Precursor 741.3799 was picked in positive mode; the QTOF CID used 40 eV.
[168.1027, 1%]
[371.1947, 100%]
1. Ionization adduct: [2M+H]+
2. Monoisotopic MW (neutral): 370.1868
3. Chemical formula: C19H25F3N2O2
